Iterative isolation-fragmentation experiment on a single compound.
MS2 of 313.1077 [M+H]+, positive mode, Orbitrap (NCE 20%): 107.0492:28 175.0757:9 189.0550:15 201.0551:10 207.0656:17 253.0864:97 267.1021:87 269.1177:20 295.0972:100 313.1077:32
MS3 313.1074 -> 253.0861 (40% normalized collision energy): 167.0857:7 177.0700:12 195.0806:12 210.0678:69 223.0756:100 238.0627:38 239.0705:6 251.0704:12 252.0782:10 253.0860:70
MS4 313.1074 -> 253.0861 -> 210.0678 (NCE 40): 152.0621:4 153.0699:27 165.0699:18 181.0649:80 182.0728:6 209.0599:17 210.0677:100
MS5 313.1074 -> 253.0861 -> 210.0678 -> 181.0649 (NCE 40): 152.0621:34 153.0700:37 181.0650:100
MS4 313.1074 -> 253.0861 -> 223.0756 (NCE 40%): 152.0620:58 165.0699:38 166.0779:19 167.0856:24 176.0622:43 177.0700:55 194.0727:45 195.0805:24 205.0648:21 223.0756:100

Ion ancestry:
C18H17O5+ -(C2H4O2)-> C16H13O3+ -(C2H3O)-> C14H10O2+ -(CHO)-> C13H9O+
C18H17O5+ -(C2H4O2)-> C16H13O3+ -(CH2O)-> C15H11O2+
{"formula": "C18H16O5", "class": "Phenols / Methoxyphenols", "smiles": "COc1ccc(C2=CC(=O)OC2Cc2ccc(O)cc2)c(O)c1", "name": "Puerol B"}
